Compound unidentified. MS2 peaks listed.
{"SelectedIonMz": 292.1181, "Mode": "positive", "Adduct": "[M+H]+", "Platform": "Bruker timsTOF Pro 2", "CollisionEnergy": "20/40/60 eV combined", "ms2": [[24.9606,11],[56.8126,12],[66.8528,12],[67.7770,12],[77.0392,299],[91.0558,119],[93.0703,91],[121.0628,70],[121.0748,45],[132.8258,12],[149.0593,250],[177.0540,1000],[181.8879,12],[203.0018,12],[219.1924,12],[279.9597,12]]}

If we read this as [M+H]+, the neutral should be 292.1181 - 1.0073 = 291.1108 Da.
29 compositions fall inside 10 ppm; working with C15H17NO5 (+0.5 ppm; RDBE 8).
Working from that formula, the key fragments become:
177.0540 C10H9O3+, loss of C5H9NO2
149.0593 C9H9O2+, loss of C6H9NO3
121.0628 C8H9O+, loss of C7H9NO4
93.0703 C7H9+, loss of C8H9NO5
91.0558 C7H7+, loss of C8H11NO5; benzyl/tropylium
77.0392 C6H5+, loss of C9H13NO5; phenyl
Annotation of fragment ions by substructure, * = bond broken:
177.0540 *C(C(=O)O)c1ccc2c(c1)CCO2
121.0628 *c1ccc2c(c1)CCO2
Solution: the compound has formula C15H17NO5 and SMILES C1COC(C(=O)NC(C(=O)O)c2ccc3c(c2)CCO3)C1.
